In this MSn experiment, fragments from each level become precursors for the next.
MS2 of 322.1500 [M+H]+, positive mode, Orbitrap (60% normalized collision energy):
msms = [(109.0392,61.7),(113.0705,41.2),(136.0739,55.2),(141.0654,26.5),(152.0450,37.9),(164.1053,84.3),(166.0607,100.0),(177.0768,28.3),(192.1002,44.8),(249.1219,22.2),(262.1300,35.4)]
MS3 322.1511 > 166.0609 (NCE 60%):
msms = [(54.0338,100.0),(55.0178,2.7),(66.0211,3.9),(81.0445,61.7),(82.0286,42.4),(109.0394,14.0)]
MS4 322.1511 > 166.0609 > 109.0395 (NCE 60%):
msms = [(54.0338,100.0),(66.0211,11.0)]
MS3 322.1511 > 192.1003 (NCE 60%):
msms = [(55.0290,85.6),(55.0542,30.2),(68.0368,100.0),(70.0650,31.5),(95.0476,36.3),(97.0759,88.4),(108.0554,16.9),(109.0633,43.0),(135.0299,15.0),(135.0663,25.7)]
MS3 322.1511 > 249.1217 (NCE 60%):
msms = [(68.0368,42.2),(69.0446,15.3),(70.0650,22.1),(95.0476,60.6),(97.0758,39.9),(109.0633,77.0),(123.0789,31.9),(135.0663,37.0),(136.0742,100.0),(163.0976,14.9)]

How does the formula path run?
C14H20N5O4+ -(C3H5O2)-> C11H15N5O2+
- Assigned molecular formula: C14H19N5O4
- Give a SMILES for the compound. C1CCCN1c1nc2c(c(=O)n(C)c(=O)n2C)n1CC(=O)OC
